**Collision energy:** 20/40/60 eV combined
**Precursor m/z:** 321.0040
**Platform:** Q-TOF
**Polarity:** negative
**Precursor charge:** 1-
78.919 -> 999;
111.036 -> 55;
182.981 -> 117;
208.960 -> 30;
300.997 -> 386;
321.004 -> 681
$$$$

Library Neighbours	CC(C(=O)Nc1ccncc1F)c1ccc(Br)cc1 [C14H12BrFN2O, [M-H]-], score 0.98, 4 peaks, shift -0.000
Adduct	[M-H]-
Formula	C14H12BrFN2O
Smiles	c1cncc(F)c1NC(=O)Cc1ccc(C)c(Br)c1
Name	2-(3-bromo-4-methylphenyl)-N-(3-fluoropyridin-4-yl)acetamide
